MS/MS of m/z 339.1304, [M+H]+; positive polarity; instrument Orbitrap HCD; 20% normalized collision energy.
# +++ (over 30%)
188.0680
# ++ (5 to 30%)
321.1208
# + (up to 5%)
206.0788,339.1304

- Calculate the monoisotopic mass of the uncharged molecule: 338.1242
- What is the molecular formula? C17H17F3N2O2
- Which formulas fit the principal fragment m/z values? 321.1208 C17H16F3N2O+; 206.0788 C9H11F3NO+; 188.0680 C9H9F3N+
- Losses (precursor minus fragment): H2O (water) to 321.1208
- Top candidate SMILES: Cc1ccc(NC(=O)NCC(O)c2ccc(C(F)(F)F)cc2)cc1
